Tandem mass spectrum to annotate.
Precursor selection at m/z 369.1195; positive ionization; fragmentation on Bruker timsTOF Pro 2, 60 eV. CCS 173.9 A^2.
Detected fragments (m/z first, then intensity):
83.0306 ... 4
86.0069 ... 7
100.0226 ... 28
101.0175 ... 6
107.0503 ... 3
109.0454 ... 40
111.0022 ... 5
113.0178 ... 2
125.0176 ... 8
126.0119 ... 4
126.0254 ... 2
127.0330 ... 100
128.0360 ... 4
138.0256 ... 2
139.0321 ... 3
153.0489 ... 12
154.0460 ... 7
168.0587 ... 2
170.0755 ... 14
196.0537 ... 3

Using [M+H]+, the arithmetic 369.1195 - 1.0073 gives 368.1122 Da for M.
Mass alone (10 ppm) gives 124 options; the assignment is C16H18F2N4O2S, error +1.0 ppm, RDBE 9.
Product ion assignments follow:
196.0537 C8H10N3OS+, loss of C8H9F2NO
154.0460 C8H6F2N+, loss of C8H13N3O2S
139.0321 C6H7N2S+, loss of C10H12F2N2O2
127.0330 C5H7N2S+, loss of C11H12F2N2O2
Fragment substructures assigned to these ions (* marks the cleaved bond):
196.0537 *C(=O)N1CCN(c2nccs2)CC1
Spectrum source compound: O=C(NCc1ccccc1OC(F)F)N1CCN(c2nccs2)CC1, C16H18F2N4O2S.
